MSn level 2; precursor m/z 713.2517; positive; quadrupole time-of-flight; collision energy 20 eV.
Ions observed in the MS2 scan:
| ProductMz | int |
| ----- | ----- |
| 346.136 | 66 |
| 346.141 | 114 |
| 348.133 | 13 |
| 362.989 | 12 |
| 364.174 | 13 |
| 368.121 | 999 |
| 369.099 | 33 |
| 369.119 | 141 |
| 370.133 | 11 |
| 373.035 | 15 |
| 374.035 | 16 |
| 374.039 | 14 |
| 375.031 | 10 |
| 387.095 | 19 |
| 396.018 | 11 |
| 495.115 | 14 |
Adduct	[2M+Na]+
Neutral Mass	345.1300
Formula	C15H18F3N3O3
Precursor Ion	C30H36F6N6NaO6+
Rdbe	7
